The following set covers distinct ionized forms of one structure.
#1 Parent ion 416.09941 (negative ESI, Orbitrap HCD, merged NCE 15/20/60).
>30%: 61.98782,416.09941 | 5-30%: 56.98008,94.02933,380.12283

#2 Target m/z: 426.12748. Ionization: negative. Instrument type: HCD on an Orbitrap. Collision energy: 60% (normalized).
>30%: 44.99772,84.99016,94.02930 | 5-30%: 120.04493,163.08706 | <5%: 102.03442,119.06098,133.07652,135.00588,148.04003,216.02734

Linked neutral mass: 381.1300 from 416.09941 as [M+Cl]-; 381.1293 from 426.12748 as [M+HCOO]-
{"formula": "C18H18F3N3O3", "fragments": "from the [M+Cl]- precursor, 380.12283 C18H17F3N3O3-", "smiles": "O=C(NCc1ccc(OC(F)(F)F)cc1)c1cncc(N2CCOCC2)c1"}
